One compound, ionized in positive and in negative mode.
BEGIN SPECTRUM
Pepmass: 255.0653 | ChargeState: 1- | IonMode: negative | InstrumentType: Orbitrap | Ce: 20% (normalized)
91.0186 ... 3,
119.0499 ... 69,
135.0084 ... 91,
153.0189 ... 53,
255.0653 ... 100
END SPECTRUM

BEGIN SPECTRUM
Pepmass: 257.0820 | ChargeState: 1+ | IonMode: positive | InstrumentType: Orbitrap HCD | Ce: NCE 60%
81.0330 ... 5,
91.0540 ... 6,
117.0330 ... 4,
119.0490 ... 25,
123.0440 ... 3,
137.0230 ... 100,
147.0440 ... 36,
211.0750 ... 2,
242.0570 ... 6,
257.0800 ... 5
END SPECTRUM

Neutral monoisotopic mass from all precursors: 256.0726 from 255.0653 as [M-H]-, 256.0747 from 257.0820 as [M+H]+.
Which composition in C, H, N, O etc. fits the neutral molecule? C15H12O4. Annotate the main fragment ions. from the [M+H]+ precursor, 242.0570 C14H10O4+, 147.0440 C9H7O2+, 137.0230 C7H5O3+, 119.0490 C8H7O+, 91.0540 C7H7+. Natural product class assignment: Shikimates and Phenylpropanoids / Flavonoids. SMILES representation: O=C1CC(c2ccc(O)cc2)Oc2cc(O)ccc21. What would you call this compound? Liquiritigenin.
